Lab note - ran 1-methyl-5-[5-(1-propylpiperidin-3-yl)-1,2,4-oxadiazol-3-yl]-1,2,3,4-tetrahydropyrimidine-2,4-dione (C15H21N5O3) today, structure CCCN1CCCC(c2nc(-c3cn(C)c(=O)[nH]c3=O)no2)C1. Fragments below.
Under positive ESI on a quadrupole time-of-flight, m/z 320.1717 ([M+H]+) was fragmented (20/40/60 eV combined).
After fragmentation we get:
strong (>30%): 320.172 154.123 126.128
medium (5-30%): 84.081 136.051 150.030 98.096 86.097 150.092
weak (<5%): 112.112 124.051 112.075 152.107
CCS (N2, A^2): 178.0
